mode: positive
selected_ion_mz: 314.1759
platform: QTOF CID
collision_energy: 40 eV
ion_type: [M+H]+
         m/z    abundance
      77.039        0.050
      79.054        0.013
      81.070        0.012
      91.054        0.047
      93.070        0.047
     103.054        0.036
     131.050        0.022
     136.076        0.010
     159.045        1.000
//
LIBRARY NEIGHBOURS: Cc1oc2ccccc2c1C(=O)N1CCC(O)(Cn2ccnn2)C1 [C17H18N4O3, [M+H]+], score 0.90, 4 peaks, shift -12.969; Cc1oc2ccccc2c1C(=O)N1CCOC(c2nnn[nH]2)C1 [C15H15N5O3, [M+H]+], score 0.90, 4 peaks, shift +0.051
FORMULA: C19H23NO3
FRAGMENTS: 159.045 C10H7O2+, 91.054 C7H7+, 77.039 C6H5+
SMILES: CCOC1CC2(CCN(C(=O)c3c(C)oc4ccccc34)C2)C1
